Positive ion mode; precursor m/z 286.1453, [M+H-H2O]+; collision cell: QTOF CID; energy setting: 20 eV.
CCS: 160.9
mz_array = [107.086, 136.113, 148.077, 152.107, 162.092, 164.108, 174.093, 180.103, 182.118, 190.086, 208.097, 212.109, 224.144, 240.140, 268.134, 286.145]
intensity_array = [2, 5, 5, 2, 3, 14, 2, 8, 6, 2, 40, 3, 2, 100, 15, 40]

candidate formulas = C14H22FNO5 (+1.3 ppm), C11H23F2NO6 (-2.5 ppm), C12H19F2N5O2 (-6.9 ppm), C13H23FN3O2P (-8.6 ppm); 22 CHNOPSFCl formulas within 10 ppm
formula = C14H22FNO5
precursor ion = C14H21FNO4+
fragments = 268.134 C14H19FNO3+; 240.140 C13H19FNO2+; 212.109 C11H15FNO2+; 208.097 C11H14NO3+; 164.108 C7H15FNO2+; 148.077 C6H11FNO2+; 136.113 C6H15FNO+
neutral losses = H2O (water) to 268.134, CH2O2 (formic acid (or H2O + CO)) to 240.140
smiles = OC(=O)C1(C2(O)CCCN(C(=O)OCCCF)C2)CCC1
